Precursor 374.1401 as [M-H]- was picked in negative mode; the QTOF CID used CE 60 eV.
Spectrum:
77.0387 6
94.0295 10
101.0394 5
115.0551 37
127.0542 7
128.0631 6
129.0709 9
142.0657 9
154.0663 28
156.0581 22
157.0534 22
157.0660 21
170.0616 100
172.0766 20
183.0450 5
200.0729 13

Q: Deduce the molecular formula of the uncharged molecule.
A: C23H21NO4
Q: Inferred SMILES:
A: O=C(CC1(C(=O)O)Cc2ccccc2C1)NC(c1ccccc1)c1ccco1
